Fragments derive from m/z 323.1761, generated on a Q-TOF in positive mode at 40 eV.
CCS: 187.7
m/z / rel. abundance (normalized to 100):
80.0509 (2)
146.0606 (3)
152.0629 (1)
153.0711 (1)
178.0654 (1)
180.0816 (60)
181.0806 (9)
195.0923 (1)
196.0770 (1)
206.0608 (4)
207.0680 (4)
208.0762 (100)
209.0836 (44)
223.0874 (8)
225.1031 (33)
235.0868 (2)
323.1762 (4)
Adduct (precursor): [M+H]+
Give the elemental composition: C20H22N2O2
SMILES: CCC(CC)C(=O)NC(c1cccnc1)c1cc2ccccc2o1
Name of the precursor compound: N-[(1-benzofuran-2-yl)(pyridin-3-yl)methyl]-2-ethylbutanamide
